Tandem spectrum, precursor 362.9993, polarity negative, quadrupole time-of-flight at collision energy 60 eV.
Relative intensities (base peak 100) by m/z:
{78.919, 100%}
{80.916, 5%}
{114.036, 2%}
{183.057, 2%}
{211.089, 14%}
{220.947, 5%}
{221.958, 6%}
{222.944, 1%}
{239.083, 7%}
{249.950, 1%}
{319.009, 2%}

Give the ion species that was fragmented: [M-H]-
Formula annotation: C15H13BrN2O4
Propose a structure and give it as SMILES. O=C(O)C1CCCN1C(=O)c1cc(=O)c2cc(Br)ccc2[nH]1
Name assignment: (2R)-1-(6-bromo-4-oxo-1,4-dihydroquinoline-2-carbonyl)pyrrolidine-2-carboxylic acid
